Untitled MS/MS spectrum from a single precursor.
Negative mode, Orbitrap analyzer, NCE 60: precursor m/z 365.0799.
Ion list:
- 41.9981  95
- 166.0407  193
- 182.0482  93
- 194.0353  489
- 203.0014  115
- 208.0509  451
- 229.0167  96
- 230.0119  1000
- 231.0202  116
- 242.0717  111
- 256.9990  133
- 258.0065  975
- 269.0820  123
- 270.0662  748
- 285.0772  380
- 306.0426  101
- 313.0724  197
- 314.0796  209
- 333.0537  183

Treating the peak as [M-H]- leaves a neutral of 365.0799 + 1.0073 = 366.0872 Da.
Mass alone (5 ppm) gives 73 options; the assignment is C19H15ClN4O2, error -3.2 ppm, RDBE 14.
Fragments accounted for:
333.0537 C18H10ClN4O-, loss of methanol (CH4O)
314.0796 C18H10N4O2-, loss of CH4Cl
313.0724 C18H9N4O2-, loss of CH5Cl
285.0772 C17H9N4O-, loss of C2H5ClO
258.0065 C12H5ClN3O2-, loss of C7H9N
256.9990 C12H4ClN3O2-, loss of C7H10N
230.0119 C11H5ClN3O-, loss of C8H9NO
208.0509 C12H6N3O-, loss of C7H8ClNO
194.0353 C11H4N3O-, loss of C8H10ClNO
Structural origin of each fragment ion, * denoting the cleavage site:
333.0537 *c1c(Cl)cc2c([nH]c3cnccc32)c1NC(=O)c1cccnc1C
258.0065 *Oc1c(Cl)cc2c([nH]c3cnccc32)c1NC(*)=O
256.9990 *Oc1c(Cl)cc2c([nH]c3cnccc32)c1NC(*)=O
230.0119 *Nc1c(O*)c(Cl)cc2c1[nH]c1cnccc12
Class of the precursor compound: Indoles and derivatives / Pyridoindoles
The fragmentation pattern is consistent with COc1c(Cl)cc2c([nH]c3cnccc32)c1NC(=O)c1cccnc1C, formula C19H15ClN4O2.
